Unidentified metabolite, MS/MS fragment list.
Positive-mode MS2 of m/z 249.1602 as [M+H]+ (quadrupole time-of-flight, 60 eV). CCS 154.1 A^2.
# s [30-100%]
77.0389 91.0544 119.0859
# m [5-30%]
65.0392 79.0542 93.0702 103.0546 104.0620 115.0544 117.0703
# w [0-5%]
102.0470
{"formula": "C14H20N2O2", "rdbe": "6", "smiles": "Cc1cccc(C)c1CN1CCOC(C(N)=O)C1"}
